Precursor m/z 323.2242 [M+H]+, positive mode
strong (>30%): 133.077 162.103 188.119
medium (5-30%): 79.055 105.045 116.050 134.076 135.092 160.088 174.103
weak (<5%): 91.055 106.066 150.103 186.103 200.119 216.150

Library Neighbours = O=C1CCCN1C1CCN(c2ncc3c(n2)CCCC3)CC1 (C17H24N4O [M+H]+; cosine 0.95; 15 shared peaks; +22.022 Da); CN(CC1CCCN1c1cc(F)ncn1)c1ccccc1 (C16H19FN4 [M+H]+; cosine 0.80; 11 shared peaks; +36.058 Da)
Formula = C20H26N4
Rdbe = 10
Groups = aniline nitrogen; benzene ring; piperidine; pyrimidine
Smiles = CN(c1ccccc1)C1CCN(c2ncc3c(n2)CCCC3)CC1
Name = N-methyl-N-phenyl-1-(5,6,7,8-tetrahydroquinazolin-2-yl)piperidin-4-amine
Instrument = Bruker timsTOF Pro 2
Collision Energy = 60 eV
